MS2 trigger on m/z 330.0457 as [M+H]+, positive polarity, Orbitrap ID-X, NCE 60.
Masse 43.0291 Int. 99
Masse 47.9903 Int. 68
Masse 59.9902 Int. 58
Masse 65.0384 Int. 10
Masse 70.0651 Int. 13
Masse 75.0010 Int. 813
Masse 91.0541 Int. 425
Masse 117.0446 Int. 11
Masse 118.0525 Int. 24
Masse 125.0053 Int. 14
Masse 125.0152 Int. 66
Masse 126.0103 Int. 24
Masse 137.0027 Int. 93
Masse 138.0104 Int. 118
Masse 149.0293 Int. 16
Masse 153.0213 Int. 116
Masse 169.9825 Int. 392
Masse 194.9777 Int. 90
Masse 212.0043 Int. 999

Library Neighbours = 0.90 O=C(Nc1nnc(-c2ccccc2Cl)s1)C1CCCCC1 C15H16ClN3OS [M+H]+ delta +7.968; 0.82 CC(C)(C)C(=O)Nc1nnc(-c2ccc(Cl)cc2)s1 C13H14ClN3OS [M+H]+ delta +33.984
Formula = C16H12ClN3OS
Diagnostic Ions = 125.0152 = chlorobenzyl, 91.0541 = benzyl/tropylium
Smiles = C(=O)(Cc1ccccc1)Nc1nnc(-c2ccccc2Cl)s1
